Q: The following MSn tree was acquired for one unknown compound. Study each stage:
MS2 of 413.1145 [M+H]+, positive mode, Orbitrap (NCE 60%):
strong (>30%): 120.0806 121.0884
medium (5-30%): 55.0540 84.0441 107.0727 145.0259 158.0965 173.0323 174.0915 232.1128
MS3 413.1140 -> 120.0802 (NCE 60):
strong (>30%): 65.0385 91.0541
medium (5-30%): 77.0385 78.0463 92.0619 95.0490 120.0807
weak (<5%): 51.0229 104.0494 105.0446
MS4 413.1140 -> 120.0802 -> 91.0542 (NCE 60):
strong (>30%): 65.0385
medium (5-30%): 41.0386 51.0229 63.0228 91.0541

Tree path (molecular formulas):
C19H20F3N2O3S+ -(C11H10F3NO3S)-> C8H10N+ -(CH3N)-> C7H7+
Q: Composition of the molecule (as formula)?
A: C19H19F3N2O3S
Q: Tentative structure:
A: Cc1ccc(N2CC(CNS(=O)(=O)c3cccc(C(F)(F)F)c3)CC2=O)cc1
